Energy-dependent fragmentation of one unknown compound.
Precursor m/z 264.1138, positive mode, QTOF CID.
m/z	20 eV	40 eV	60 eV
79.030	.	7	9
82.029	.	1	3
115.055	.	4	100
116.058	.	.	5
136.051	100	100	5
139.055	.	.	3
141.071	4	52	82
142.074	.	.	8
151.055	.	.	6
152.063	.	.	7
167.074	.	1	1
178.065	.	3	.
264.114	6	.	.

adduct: [M+H]+
fragments: 141.071 C11H9+, 136.051 C6H6N3O+
formula: C16H13N3O
smiles: CNc1oc(Cc2cccc3ccccc23)nc1C#N
